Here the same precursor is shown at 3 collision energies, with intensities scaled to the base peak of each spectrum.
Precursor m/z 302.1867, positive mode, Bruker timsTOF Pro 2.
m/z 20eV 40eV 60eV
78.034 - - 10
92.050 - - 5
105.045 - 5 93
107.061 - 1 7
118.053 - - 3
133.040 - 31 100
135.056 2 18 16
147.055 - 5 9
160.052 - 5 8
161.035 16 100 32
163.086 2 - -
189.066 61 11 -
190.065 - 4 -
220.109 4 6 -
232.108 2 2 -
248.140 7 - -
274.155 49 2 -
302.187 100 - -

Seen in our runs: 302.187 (C17H24N3O2+) tops the low-energy scan, 133.040 (C7H5N2O+) tops the high-energy scan.
Question: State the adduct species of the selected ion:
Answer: [M+H]+
Question: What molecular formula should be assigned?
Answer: C17H23N3O2
Question: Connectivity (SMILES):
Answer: CCCN(CC1CC1)C(=O)c1ccc2[nH]c(OCC)nc2c1
Question: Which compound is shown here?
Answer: N-(cyclopropylmethyl)-2-ethoxy-N-propyl-1H-1,3-benzodiazole-5-carboxamide
